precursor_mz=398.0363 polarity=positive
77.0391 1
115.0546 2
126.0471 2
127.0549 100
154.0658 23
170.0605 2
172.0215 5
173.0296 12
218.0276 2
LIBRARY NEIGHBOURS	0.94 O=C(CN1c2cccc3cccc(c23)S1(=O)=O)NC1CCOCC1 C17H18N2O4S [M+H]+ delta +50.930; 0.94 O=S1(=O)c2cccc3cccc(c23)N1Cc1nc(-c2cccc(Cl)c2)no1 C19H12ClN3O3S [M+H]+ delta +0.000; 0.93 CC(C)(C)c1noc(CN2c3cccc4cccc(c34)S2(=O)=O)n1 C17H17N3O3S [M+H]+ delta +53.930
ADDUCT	[M+H]+
FORMULA	C19H12ClN3O3S
FRAGMENTS	173.0296 C10H7NS+, 154.0658 C11H8N+, 127.0549 C10H7+
SMILES	O=S1(=O)c2cccc3cccc(c23)N1Cc1nc(-c2ccc(Cl)cc2)no1
INSTRUMENT	Bruker timsTOF Pro 2
COLLISION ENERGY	60 eV
CCS	187.9
